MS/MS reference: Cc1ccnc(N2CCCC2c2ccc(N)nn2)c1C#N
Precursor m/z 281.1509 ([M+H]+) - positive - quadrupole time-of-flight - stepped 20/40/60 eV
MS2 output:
Major [30-100%]: m/z 133.064, 148.088
Moderate [5-30%]: m/z 131.061, 136.087, 146.072, 281.151
Minor [0-5%]: m/z 104.050, 117.045
